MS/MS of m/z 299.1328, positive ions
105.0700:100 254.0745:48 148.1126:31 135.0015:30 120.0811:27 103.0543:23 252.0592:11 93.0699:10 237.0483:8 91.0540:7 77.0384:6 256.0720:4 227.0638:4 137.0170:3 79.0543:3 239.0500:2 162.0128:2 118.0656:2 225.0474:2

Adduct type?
[M+H]+
Candidate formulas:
C16H18N4S (+1.0 ppm), C15H22O4S (+5.5 ppm), C18H16F2N2 (-8.8 ppm); 30 CHNOPSFCl formulas within 10 ppm
Give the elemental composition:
C16H18N4S
Best-matching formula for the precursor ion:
C16H19N4S+
Label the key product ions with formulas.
254.0745 C14H12N3S+, 252.0592 C14H10N3S+, 148.1126 C10H14N+, 135.0015 C6H3N2S+, 120.0811 C8H10N+, 105.0700 C8H9+, 103.0543 C8H7+, 93.0699 C7H9+
Any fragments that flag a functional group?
91.0540 = benzyl/tropylium; 77.0384 = phenyl
Canonical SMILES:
c1(CNc2ncnc3ccsc23)ccccc1CN(C)C
Best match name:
N-({2-[(dimethylamino)methyl]phenyl}methyl)thieno[3,2-d]pyrimidin-4-amine
Which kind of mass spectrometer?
Bruker timsTOF Pro 2
CE:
40 eV
CCS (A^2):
166.2
